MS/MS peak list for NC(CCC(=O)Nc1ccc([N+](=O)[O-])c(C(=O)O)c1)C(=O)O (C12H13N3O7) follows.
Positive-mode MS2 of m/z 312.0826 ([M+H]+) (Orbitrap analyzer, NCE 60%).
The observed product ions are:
High (over 30%):
84.0441 [C4H6NO+]
Mid (5 to 30%):
56.0493 [C3H6N+]
Low (up to 5%):
41.0385 [C3H5+], 79.0288 [C4H3N2+], 85.0282 [C4H5O2+], 205.0738 [C11H11NO3+]
